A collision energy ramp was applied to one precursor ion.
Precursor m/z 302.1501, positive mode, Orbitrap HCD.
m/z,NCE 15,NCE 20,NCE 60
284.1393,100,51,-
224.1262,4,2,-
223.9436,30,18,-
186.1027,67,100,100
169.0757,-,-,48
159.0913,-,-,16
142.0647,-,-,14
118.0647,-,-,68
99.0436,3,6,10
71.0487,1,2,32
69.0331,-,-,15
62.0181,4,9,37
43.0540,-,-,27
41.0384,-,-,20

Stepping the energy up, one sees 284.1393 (C16H18N3O2+) lose its lead to 186.1027 (C11H12N3+).
Precursor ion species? [M+H]+
Formula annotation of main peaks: 284.1393 C16H18N3O2+; 186.1027 C11H12N3+; 169.0757 C11H9N2+; 159.0913 C10H11N2+; 142.0647 C10H8N+; 118.0647 C8H8N+; 71.0487 C4H7O+; 69.0331 C4H5O+
Write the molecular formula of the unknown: C16H19N3O3
Connectivity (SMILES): O=C(NCC(O)c1ccc(-n2cccn2)cc1)C1CCOC1
